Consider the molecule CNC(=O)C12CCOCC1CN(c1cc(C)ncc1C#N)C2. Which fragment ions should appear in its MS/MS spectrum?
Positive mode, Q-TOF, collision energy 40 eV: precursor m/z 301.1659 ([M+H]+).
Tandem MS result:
81.0704 5
93.0576 2
97.0648 3
119.0608 6
125.0597 3
134.0715 27
135.0564 3
138.0918 4
146.0717 100
160.0513 6
172.0879 2
184.0883 4
198.1024 5
212.1190 13
230.1291 5
242.1288 18
258.1244 35
301.1664 89
